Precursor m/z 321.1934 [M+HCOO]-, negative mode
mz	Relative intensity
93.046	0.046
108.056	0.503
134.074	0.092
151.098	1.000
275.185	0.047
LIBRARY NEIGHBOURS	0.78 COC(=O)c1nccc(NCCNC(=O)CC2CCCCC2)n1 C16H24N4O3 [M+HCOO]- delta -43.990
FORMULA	C15H24N4O
PRECURSOR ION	C16H25N4O3-
FRAGMENTS	151.098 C7H11N4-; 134.074 C7H8N3-; 108.056 C5H6N3-; 93.046 C5H5N2-
SMILES	Cc1ccc(NCCNC(=O)CCC2CCCC2)nn1
INSTRUMENT	Bruker timsTOF Pro 2
COLLISION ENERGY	40 eV
CCS	182.0
